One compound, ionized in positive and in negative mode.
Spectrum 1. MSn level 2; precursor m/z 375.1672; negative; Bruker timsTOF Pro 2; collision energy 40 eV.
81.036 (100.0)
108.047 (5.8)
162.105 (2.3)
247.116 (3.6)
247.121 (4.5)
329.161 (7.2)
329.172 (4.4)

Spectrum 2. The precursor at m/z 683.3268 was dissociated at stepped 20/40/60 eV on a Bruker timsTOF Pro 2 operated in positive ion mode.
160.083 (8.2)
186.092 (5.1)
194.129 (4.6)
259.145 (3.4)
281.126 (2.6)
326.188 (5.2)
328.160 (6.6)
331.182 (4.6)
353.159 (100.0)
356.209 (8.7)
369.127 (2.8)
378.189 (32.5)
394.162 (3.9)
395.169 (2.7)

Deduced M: 330.1690 from 375.1672 as [M+HCOO]-, 330.1688 from 683.3268 as [2M+Na]+.
FORMULA: C17H22N4O3
FRAGMENTS: from the [2M+Na]+ precursor, 353.159 C17H22N4NaO3+, 194.129 C10H16N3O+
SMILES: N1(C)C(=O)CCC(CNC(=O)Cc2ccco2)C1c1nccn1C
